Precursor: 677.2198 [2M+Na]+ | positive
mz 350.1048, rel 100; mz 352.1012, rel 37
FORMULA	C15H19ClFN3O2
PRECURSOR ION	C30H38Cl2F2N6NaO4+
INSTRUMENT	Bruker timsTOF Pro 2
COLLISION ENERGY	stepped 20/40/60 eV
CCS	239.2
